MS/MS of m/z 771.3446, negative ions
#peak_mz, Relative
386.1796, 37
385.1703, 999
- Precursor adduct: [2M-H]-
- Predicted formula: C20H23FN4O3
- MS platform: Bruker timsTOF Pro 2
- Which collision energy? 60 eV
- CCS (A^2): 273.6
